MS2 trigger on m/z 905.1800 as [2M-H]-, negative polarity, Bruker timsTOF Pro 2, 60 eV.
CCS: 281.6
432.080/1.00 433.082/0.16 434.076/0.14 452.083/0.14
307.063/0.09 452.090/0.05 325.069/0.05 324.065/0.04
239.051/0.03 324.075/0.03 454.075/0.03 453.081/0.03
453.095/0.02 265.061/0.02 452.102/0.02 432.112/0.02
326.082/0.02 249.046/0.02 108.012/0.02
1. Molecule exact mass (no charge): 453.0925
2. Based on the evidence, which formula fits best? C20H21ClFN3O4S
3. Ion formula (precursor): C40H41Cl2F2N6O8S2-
4. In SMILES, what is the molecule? CCNS(=O)(=O)c1ccc(F)c(C(=O)N2CCN(Cc3cccc(Cl)c3)C(=O)C2)c1
